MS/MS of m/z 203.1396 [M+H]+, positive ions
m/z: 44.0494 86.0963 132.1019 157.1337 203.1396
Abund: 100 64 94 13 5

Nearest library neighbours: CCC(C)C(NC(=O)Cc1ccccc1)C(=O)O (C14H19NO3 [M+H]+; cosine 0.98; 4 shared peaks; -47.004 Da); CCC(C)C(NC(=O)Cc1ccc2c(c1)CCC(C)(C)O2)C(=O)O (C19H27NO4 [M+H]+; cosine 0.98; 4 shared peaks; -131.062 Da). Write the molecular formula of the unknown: C9H18N2O3. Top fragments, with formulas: 157.1337 C8H17N2O+; 132.1019 C6H14NO2+; 86.0963 C5H12N+; 44.0494 C2H6N+. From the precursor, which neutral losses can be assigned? CH2O2 (formic acid (or H2O + CO)) to 157.1337. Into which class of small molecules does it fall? Organic acids and derivatives > Carboxylic acids and derivatives > Amino acids, peptides, and analogues. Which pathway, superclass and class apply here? Amino acids and Peptides; Small peptides. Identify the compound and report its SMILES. CC(C)CC(NC(=O)C(C)N)C(=O)O. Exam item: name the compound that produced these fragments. l-alanyl-l-leucine. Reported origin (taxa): Streptomyces chrestomyceticus, Panax ginseng. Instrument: Orbitrap ID-X. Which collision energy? 20% (normalized).
